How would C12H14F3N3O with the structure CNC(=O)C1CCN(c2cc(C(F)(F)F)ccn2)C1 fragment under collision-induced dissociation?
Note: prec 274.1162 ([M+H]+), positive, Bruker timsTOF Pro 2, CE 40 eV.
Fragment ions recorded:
146.0217 36% <C6H3F3N+>
175.0484 29% <C7H6F3N2+>
198.0534 22% <C10H7F3N+>
200.0562 21% <C9H7F3N2+>
213.0643 10% <C10H8F3N2+>
215.0797 81% <C10H10F3N2+>
225.0642 100% <C11H8F3N2+>
243.0747 49% <C11H10F3N2O+>
CCS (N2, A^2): 156.9
